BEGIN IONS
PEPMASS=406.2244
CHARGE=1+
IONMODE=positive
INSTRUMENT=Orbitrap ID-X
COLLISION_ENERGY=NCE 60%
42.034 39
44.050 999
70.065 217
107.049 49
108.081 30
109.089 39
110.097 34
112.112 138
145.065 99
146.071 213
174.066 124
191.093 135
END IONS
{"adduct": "[M+H]+", "formula": "C23H27N5O2", "groups": "amide; tertiary amine; benzene ring; pyridine; piperidine; pyrazole", "smiles": "Cc1cc(C(=O)NC2CC3(CCN(C)CC3)Oc3ccccc32)c2c(C)[nH]nc2n1"}
